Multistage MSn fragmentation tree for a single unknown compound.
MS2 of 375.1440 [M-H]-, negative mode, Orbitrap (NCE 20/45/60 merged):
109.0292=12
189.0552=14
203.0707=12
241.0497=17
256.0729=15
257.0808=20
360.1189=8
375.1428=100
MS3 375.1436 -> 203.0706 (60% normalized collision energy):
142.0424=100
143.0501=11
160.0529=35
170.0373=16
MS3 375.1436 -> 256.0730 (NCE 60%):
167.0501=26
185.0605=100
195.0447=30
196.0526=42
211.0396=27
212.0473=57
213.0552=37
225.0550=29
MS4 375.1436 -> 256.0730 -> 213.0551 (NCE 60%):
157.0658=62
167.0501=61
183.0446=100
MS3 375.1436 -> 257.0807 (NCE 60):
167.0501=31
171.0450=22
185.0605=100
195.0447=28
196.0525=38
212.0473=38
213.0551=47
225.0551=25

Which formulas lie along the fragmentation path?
C20H23O7- -(C8H12O4)-> C12H11O3-
C20H23O7- -(C5H11O3)-> C15H12O4- -(C2H3O)-> C13H9O3-
C20H23O7- -(C5H10O3)-> C15H13O4-
Which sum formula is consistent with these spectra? C20H24O7. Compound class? Lignans, neolignans and related compounds > Aryltetralin lignans > 9,9p-dihydroxyaryltetralin lignans. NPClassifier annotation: Shikimates and Phenylpropanoids / Lignans. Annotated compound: Cycloolivil. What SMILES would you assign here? COc1cc(C2c3cc(O)c(OC)cc3CC(O)(CO)C2CO)ccc1O.
